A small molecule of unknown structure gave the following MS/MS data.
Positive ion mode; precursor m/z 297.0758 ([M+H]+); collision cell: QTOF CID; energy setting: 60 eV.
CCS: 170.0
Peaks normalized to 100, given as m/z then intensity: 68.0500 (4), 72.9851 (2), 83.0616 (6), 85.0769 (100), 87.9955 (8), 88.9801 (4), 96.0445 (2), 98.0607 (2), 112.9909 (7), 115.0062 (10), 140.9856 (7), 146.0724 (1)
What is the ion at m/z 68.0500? C4H6N+
Formula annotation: C12H13ClN4O3
Substructures: amide; primary amine; pyrrolidine; furan; aryl chloride
Record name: 1-{3-amino-3-[3-(5-chlorofuran-2-yl)-1,2,4-oxadiazol-5-yl]pyrrolidin-1-yl}ethan-1-one
Resolved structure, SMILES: CC(=O)N1CCC(N)(c2nc(-c3ccc(Cl)o3)no2)C1
